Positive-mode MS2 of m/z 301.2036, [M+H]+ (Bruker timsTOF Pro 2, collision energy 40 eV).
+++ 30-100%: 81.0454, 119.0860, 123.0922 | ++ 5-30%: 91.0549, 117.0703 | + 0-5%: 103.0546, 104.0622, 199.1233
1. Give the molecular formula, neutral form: C17H24N4O
2. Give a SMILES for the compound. CCc1ccccc1CNC(=O)NCc1ccn(C(C)C)n1
